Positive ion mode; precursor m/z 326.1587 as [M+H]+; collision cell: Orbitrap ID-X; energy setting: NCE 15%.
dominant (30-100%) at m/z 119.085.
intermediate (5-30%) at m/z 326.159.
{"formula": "C15H18F3N5", "smiles": "Cc1cccc(C)c1Cn1nnc(C2(C(F)(F)F)CCCN2)n1"}
